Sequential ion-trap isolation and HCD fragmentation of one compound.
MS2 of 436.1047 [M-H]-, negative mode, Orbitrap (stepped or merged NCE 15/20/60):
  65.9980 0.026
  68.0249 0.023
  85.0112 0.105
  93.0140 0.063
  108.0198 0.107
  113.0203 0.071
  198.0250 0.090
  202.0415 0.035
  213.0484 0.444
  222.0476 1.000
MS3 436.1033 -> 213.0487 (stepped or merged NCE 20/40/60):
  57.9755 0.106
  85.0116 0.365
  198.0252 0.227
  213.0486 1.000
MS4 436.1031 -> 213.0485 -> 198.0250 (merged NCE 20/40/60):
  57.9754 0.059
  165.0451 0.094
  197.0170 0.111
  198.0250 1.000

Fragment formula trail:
C22H16F2N5OS- -(C10H7F2N3O)-> C12H9N2S- -(CH3)-> C11H6N2S-
Give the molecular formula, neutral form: C22H17F2N5OS
Compound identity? Isavuconazole
Molecular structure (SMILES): CC(c1nc(-c2ccc(C#N)cc2)cs1)C(O)(Cn1cncn1)c1cc(F)ccc1F
